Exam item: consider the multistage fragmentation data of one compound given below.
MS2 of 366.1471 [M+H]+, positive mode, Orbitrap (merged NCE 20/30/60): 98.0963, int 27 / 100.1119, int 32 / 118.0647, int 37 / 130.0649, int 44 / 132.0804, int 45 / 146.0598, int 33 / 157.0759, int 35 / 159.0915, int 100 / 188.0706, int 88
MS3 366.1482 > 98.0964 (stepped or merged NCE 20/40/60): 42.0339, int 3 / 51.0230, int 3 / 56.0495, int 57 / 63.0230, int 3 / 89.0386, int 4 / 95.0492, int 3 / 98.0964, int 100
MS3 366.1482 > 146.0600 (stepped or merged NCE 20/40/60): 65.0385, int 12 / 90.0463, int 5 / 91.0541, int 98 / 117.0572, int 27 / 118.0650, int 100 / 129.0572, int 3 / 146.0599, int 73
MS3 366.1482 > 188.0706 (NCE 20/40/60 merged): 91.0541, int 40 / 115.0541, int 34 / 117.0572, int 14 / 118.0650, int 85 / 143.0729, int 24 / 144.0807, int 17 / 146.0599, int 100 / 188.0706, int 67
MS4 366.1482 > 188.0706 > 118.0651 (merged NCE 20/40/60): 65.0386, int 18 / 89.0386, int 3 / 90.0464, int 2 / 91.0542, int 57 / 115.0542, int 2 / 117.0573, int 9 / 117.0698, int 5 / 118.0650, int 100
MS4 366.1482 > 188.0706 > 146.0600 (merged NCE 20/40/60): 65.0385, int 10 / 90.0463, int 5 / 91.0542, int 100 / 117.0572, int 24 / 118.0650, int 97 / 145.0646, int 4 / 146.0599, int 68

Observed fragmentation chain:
C17H24N3O4S+ -(C11H12N2O4S)-> C6H12N+
C17H24N3O4S+ -(C6H14N2O2S)-> C11H10NO2+ -(C3H2O2)-> C8H8N+
C17H24N3O4S+ -(C6H14N2O2S)-> C11H10NO2+ -(C2H2O)-> C9H8NO+
Q: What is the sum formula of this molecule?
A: C17H23N3O4S
Q: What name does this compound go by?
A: (2R)-3-(1H-indol-3-yl)-2-{[(4-methylpiperidin-1-yl)sulfonyl]amino}propanoic acid
Q: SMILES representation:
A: CC1CCN(S(=O)(=O)NC(Cc2c[nH]c3ccccc23)C(=O)O)CC1
